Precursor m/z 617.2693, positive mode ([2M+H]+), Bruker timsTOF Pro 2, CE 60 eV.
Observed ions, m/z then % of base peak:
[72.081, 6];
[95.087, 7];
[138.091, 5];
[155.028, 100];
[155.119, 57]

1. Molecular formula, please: C14H20N4O2S
2. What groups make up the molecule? lactam; urea; thiazole
3. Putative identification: 1-[(1-cyclopropyl-5-oxopyrrolidin-3-yl)methyl]-3-(4,5-dimethyl-1,3-thiazol-2-yl)urea
4. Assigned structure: Cc1sc(NC(=O)NCC2CC(=O)N(C3CC3)C2)nc1C
